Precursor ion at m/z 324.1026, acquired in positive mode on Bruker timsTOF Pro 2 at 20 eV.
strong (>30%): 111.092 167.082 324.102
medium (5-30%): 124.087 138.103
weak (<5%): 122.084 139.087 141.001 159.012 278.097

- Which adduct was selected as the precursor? [M+H]+
- Empirical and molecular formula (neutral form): C14H17N3O4S
- Top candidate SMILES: c1(C)c(C(NS(=O)(=O)c2ccccc2)C(=O)O)c(C)nn1C
